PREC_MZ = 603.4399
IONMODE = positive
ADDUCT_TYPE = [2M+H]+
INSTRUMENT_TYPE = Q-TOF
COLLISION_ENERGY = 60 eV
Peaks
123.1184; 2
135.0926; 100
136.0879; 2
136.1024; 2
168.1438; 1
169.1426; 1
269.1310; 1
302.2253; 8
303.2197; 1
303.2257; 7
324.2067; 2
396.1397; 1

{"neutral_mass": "301.2154", "fragments": "302.2253 C18H28N3O+, 135.0926 C8H11N2+", "formula": "C18H27N3O", "rdbe": "7", "groups": "amide, pyrazole", "smiles": "CC(C)=CC1C(C(=O)NC2CCCc3c2cnn3C)C1(C)C"}
